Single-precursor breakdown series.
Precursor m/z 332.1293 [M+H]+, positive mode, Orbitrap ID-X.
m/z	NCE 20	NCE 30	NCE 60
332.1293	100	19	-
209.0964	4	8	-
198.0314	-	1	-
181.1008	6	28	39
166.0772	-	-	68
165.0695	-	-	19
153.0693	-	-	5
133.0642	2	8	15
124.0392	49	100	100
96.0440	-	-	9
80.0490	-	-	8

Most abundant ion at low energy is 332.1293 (C21H18NO3+); at high energy it is 124.0392 (C6H6NO2+).
- Molecular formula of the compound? C21H17NO3
- Which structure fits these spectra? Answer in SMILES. Cc1ccc(C(=O)C(OC(=O)c2ccncc2)c2ccccc2)cc1
